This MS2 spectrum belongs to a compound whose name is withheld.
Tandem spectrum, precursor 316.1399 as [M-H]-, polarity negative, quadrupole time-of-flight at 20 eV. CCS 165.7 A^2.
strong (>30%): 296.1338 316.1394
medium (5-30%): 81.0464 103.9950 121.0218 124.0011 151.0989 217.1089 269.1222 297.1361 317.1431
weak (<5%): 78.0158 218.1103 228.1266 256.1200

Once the [M-H]- adduct is accounted for, M = 316.1399 + 1.0073 = 317.1472 Da.
10 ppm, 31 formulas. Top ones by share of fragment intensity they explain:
C10H19F4N5O2 -1.0 ppm, 84%
C11H23F3N3O2P -2.6 ppm, 85%
C13H18F3N5O +2.6 ppm, 87%
C9H25FN5O2PS +6.7 ppm, 78%
C8H21F2N7O2S +8.3 ppm, 85%
Fragment-based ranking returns C13H18F3N5O; error = +2.6 ppm, RDBE = 6.
Interpretation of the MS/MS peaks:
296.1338 C13H16F2N5O-, loss of hydrogen fluoride (FH)
269.1222 C12H15F2N4O-, loss of CH2FN
217.1089 C11H13N4O-, loss of C2H4F3N
151.0989 C7H11N4-, loss of C6H6F3NO
124.0011 C3HF3NO-, loss of C10H16N4
121.0218 C3H3F2N2O-, loss of C10H14FN3
103.9950 C3F2NO-, loss of C10H17FN4
Annotation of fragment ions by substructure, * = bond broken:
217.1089 *C(=O)N1CCCC(c2nncn2C2CC2)C1
151.0989 *N1CCCC(c2nncn2*)C1
124.0011 *C(=O)NCC(F)(F)F
Best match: O=C(NCC(F)(F)F)N1CCCC(c2nncn2C2CC2)C1 [C13H18F3N5O]
